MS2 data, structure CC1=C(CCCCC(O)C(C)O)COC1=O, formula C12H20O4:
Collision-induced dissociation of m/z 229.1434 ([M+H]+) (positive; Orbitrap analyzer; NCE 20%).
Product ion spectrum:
| m/z | rel. int. |
|---|---|
| 81.070 | 31 |
| 93.070 | 36 |
| 95.085 | 33 |
| 107.085 | 50 |
| 121.101 | 22 |
| 123.080 | 25 |
| 139.075 | 43 |
| 147.117 | 64 |
| 151.075 | 34 |
| 165.128 | 38 |
| 167.107 | 28 |
| 169.086 | 42 |
| 175.112 | 39 |
| 193.122 | 24 |
| 211.133 | 100 |
